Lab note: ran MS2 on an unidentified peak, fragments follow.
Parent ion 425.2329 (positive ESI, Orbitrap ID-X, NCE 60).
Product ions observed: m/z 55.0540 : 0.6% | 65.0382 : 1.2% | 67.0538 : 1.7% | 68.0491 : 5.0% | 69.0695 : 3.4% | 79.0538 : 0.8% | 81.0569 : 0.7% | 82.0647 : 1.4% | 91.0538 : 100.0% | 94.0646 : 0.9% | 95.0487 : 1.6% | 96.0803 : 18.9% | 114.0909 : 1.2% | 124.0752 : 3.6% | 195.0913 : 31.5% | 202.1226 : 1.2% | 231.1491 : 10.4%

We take [M+H]+, so the intact neutral weighs 425.2329 - 1.0073 = 424.2256 Da.
Accurate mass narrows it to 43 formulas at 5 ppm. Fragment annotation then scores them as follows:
C19H32N6O3S -0.1 ppm, 100%
C17H26F2N10O -0.7 ppm, 100%
C27H28N4O -1.6 ppm, 100%
C24H29FN4O2 -4.3 ppm, 100%
Result: C27H28N4O (-1.6 ppm, RDBE 16). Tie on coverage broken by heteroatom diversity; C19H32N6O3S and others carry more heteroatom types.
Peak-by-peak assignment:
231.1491 C14H19N2O+, loss of C13H10N2
195.0913 C13H11N2+, loss of C14H18N2O
124.0752 C7H10NO+, loss of C20H19N3
96.0803 C6H10N+, loss of C21H19N3O
91.0538 C7H7+, loss of C20H22N4O; benzyl/tropylium
69.0695 C5H9+, loss of C22H20N4O
68.0491 C4H6N+, loss of C23H23N3O
The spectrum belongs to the C27H28N4O compound O=C(NCc1ccccc1)C(C1CCNCC1)n1c(-c2ccccc2)nc2ccccc21.
